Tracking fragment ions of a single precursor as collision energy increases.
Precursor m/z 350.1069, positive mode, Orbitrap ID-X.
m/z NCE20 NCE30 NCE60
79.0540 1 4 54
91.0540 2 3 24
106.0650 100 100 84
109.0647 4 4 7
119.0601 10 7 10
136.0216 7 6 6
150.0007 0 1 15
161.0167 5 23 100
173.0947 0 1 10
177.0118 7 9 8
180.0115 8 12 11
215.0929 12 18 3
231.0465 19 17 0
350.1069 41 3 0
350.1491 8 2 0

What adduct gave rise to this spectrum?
[M+H]+
Assigned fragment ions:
215.0929 C11H11N4O+, 106.0650 C7H8N+, 91.0540 C7H7+, 79.0540 C6H7+
Molecular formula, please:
C18H15N5OS
SMILES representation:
O=C(C)c1nnc(-c2nc3ccccc3s2)n1Nc1ccc(C)cc1
